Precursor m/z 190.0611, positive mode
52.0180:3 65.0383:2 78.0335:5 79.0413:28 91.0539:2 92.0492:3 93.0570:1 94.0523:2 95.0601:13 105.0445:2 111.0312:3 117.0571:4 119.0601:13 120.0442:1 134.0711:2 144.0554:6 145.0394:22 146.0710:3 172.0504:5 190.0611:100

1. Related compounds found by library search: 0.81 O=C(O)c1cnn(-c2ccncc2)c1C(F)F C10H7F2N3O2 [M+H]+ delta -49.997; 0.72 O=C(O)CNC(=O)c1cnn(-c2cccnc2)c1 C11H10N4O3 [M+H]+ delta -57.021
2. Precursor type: [M+H]+
3. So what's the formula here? C9H7N3O2
4. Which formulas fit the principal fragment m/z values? 172.0504 C9H6N3O+; 146.0710 C8H8N3+; 144.0554 C8H6N3+; 79.0413 C5H5N+; 78.0335 C5H4N+
5. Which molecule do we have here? 1-(Pyridin-4-yl)-1H-pyrazole-4-carboxylic acid
6. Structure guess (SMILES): O=C(O)c1cnn(-c2ccncc2)c1
7. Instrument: Orbitrap ID-X
8. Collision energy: merged NCE 20/45/60
